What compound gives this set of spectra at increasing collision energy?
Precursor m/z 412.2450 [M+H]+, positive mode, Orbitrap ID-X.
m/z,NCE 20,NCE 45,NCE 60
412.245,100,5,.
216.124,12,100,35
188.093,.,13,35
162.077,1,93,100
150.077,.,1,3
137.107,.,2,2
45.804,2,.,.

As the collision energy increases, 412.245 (C21H30N7O2+) gives way to 162.077 (C7H8N5+) as the dominant ion.
{"formula": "C21H29N7O2", "name": "1-[4-(4-{[1-(9-methyl-9H-purin-6-yl)piperidin-4-yl]oxy}but-2-yn-1-yl)piperazin-1-yl]ethan-1-one", "smiles": "CC(=O)N1CCN(CC#CCOC2CCN(c3ncnc4c3ncn4C)CC2)CC1"}
